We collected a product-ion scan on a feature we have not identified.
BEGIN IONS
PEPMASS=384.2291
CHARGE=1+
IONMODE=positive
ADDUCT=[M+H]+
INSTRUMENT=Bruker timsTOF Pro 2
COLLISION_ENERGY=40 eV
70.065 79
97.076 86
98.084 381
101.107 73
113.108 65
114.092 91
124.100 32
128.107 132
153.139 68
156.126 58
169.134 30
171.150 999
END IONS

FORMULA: C22H29N3O3
SMILES: CCC(O)CN1CCN(CC(=O)Nc2ccccc2Oc2ccccc2)CC1
